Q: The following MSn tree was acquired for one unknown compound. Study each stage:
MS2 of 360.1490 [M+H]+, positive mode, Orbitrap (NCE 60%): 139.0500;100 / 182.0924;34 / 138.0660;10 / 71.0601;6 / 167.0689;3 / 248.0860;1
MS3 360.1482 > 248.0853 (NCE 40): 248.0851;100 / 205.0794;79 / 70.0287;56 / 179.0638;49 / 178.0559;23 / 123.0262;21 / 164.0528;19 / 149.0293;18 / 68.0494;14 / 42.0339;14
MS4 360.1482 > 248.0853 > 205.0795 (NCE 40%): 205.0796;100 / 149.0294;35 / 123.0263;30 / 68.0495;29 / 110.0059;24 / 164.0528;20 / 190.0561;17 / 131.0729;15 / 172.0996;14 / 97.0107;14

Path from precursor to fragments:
C17H22N5O2S+ -(C5H8N2O)-> C12H14N3OS+ -(CHNO)-> C11H13N2S+
formula	C17H21N5O2S
smiles	COc1nn(C)cc1C(=O)NCCn1nc(C)c(-c2cccs2)c1C
